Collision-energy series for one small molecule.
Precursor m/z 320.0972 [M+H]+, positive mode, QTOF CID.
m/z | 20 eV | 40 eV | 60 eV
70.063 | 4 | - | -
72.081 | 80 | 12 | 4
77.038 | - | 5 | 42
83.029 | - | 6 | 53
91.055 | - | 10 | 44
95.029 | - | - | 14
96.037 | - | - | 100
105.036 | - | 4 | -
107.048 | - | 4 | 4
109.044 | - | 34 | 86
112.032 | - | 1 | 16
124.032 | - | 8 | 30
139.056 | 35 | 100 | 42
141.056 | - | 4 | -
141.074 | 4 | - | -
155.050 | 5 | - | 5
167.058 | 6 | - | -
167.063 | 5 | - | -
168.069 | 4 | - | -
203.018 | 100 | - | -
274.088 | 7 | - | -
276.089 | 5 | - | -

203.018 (C8H8FO3S+) rules the low-energy spectrum, and 96.037 (C6H5F+) rules the high-energy one.
FRAGMENTS: 203.018 C8H8FO3S+, 139.056 C8H8FO+, 124.032 C7H5FO+, 109.044 C7H6F+, 96.037 C6H5F+, 95.029 C6H4F+, 91.055 C7H7+, 77.038 C6H5+
FORMULA: C13H18FNO5S
SMILES: CCCN(CC(=O)O)S(=O)(=O)c1ccc(OC)c(F)c1C
